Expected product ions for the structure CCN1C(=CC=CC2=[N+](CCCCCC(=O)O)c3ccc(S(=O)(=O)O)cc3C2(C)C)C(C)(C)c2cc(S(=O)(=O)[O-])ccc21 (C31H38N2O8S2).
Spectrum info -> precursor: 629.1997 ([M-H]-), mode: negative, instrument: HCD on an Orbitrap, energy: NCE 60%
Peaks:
79.9570 35% = O3S-; 222.0223 47% = C10H8NO3S-; 223.0301 100%; 236.0379 45% = C11H10NO3S-; 237.0456 56%; 250.0534 41% = C12H12NO3S-; 260.0375 59% = C13H10NO3S-; 261.0453 98%; 262.0533 53% = C13H12NO3S-; 274.0533 30% = C14H12NO3S-; 276.0689 83% = C14H14NO3S-; 419.1425 33%; 484.0751 25%; 499.0993 51% = C24H23N2O6S2-; 519.1943 51% = C29H31N2O5S-; 599.1514 30% = C29H31N2O8S2-
